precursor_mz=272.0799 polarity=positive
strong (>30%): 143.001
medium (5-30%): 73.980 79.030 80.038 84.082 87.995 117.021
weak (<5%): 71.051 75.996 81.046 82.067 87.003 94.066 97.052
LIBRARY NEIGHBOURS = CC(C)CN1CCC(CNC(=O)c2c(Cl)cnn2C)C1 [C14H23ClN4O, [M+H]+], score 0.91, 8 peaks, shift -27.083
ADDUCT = [M+H]+
CANDIDATE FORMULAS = C11H14ClN3O3 (+0.9 ppm), C9H18FNO3S2 (+5.2 ppm), C8H14FNO8 (+8.4 ppm), C11H14ClF4N (-9.1 ppm); 27 CHNOPSFCl formulas within 10 ppm
FORMULA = C11H14ClN3O3
SMILES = Cn1ncc(Cl)c1C(=O)N1CCCC(C(=O)O)C1
INSTRUMENT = Bruker timsTOF Pro 2
COLLISION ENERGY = 60 eV
CCS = 153.4
